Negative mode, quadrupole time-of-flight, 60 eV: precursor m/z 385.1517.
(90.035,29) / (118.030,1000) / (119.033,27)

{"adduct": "[M+HCOO]-", "candidate_formulas": "C18H20N4O3 (-0.1 ppm), C14H24F3N2O2P (+2.2 ppm), C15H21FN4O4 (-3.5 ppm); 48 CHNOPSFCl formulas within 10 ppm", "formula": "C18H20N4O3", "smiles": "Cc1noc(C)c1C(C)NC(=O)N1CC(Oc2ccc(C#N)cc2)C1"}
